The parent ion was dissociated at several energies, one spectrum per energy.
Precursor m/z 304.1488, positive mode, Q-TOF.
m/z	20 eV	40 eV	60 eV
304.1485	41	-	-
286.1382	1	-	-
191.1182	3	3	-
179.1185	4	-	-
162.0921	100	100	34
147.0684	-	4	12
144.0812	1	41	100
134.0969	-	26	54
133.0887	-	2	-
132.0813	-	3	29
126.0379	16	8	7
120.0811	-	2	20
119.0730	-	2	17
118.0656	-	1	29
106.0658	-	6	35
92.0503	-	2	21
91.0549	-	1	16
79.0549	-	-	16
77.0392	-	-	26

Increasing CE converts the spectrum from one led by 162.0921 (C10H12NO+) to one led by 144.0812 (C10H10N+).
{"adduct": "[M+H]+", "formula": "C16H21N3OS", "smiles": "Cc1ccc(C(=O)NCCc2ncc(C)s2)c(C(C)C)n1"}
